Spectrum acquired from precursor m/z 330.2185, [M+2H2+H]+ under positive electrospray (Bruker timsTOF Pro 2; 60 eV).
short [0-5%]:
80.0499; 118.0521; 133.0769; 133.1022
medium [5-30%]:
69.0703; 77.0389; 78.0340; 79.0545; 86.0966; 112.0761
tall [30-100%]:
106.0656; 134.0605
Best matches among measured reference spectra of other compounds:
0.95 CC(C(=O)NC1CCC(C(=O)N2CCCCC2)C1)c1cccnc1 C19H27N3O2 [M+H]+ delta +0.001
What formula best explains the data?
C19H23N3O2
Structure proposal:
CCCc1ccc(C(=O)NCCC(=O)NCc2ccncc2)cc1
Any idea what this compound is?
3-[(4-propylphenyl)formamido]-N-[(pyridin-4-yl)methyl]propanamide
